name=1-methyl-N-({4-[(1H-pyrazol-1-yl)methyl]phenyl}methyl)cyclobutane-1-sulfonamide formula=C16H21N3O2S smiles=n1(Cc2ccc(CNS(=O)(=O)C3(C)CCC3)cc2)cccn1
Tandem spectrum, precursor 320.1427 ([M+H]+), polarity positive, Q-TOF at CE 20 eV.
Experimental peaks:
• 91.055 — 6 "C7H7+"
• 118.066 — 75 "C8H8N+"
• 120.081 — 14 "C8H10N+"
• 134.061 — 6
• 166.033 — 3 "C8H8NOS+"
• 184.044 — 14 "C8H10NO2S+"
• 187.136 — 11
• 188.144 — 12
• 252.106 — 100 "C13H18NO2S+"
• 320.144 — 44 "C16H22N3O2S+"
CCS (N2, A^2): 170.2
